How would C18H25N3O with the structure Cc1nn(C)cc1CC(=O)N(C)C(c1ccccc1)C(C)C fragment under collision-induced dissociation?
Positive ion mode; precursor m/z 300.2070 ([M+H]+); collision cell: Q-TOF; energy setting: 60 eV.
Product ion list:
91.0546|100.0, 109.0763|36.9, 68.0494|15.1, 105.0703|8.0, 65.0388|3.9, 95.0605|3.3, 82.0649|2.9, 137.0716|2.6, 79.0538|2.6
